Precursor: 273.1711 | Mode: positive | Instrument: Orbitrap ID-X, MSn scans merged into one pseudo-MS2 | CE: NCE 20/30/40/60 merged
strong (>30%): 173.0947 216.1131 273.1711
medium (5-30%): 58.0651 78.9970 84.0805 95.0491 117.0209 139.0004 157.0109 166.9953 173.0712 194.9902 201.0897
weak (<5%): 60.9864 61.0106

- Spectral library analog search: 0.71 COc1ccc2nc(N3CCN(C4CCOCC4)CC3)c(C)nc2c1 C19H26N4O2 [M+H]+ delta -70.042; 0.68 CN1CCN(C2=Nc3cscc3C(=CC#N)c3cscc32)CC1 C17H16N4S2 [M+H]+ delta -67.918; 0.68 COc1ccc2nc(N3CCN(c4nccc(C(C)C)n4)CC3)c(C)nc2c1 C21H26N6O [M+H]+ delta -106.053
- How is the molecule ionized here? [M+H]+
- Which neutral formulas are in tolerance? C15H20N4O (+0.4 ppm), C7H22ClFN8 (-0.6 ppm), C15H28S2 (+2.1 ppm), C12H21FN4O2 (-3.8 ppm)
- Which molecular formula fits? C15H20N4O
- What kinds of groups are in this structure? methoxy; tertiary amine; benzene ring; piperazine
- Give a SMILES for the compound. COc1ccc2nc(N3CCN(C)CC3)c(C)nc2c1
